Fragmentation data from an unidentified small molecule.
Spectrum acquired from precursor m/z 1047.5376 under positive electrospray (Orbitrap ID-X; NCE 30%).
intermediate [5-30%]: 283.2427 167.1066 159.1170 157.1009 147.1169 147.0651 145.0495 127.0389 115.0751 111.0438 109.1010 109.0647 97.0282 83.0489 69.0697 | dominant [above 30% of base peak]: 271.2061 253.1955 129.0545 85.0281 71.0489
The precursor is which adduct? [M+H-H2O]+. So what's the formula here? C51H84O23. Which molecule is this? Protodeltonin. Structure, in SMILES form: CC(CCC1(O)OC2CC3C4CC=C5CC(OC6OC(CO)C(OC7OC(CO)C(O)C(O)C7O)C(O)C6OC6OC(C)C(O)C(O)C6O)CCC5(C)C4CCC3(C)C2C1C)COC1OC(CO)C(O)C(O)C1O. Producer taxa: Balanites aegyptiaca, Trigonella foenum-graecum, among others.
